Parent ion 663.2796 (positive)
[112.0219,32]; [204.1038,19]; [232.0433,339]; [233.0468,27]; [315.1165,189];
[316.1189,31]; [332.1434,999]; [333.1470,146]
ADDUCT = [2M+H]+
FORMULA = C17H21N3O2S
PRECURSOR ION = C34H43N6O4S2+
FRAGMENTS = 232.0433 C12H10NO2S+; 112.0219 C5H6NS+
RDBE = 9
SMILES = Cc1nc(COc2cccc(C(=O)N3CCCC(N)C3)c2)cs1
NAME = (3R)-1-{3-[(2-methyl-1,3-thiazol-4-yl)methoxy]benzoyl}piperidin-3-amine
INSTRUMENT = Bruker timsTOF Pro 2
COLLISION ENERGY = 40 eV
CCS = 252.7
